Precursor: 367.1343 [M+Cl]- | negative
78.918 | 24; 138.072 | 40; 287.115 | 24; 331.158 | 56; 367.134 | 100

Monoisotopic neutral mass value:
332.1649
Candidate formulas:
C17H21FN4O2 (+0.1 ppm), C18H25N2O2P (-1.4 ppm), C16H28O5S (-2.5 ppm), C20H20N4O (+3.6 ppm); 22 CHNOPSFCl formulas within 5 ppm
Assigned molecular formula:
C17H21FN4O2
Exercise: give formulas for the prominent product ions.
331.158 C17H20FN4O2-, 138.072 C8H9FN-
Ring/double-bond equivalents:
9
Structure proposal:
CCc1ccc(NC(=O)Nc2cnn(CC3CCCO3)c2)cc1F
Instrument:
Orbitrap ID-X
Which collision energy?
NCE 15
